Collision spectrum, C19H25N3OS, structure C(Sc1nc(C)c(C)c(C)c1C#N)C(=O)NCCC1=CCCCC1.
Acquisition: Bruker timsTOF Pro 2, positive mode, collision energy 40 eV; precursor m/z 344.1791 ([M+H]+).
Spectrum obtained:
> 67.0545 [3] "C5H7+"
> 109.1014 [3] "C8H13+"
> 145.0763 [5] "C9H9N2+"
> 191.0643 [100] "C10H11N2S+"
> 193.0616 [6]
> 219.0591 [10] "C11H11N2OS+"
Ion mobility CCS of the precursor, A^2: 190.7
